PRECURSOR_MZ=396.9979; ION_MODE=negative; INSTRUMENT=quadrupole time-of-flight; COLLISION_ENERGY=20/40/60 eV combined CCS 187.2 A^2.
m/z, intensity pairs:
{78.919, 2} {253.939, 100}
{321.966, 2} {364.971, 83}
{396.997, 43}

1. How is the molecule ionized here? [M-H]-
2. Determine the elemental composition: C14H15BrN4O3S
3. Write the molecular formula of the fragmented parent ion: C14H14BrN4O3S-
4. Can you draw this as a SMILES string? COC(=O)NCCCC(=O)Nc1nc(-c2ccc(Br)cn2)cs1
